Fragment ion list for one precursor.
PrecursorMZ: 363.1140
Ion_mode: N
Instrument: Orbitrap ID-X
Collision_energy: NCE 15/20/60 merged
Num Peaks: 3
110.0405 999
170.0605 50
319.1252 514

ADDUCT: [M-H]-
FORMULA: C21H17FN2O3
SMILES: O=C(NCC1CN(c2ccc(F)cc2)C(=O)O1)c1cccc2ccccc12
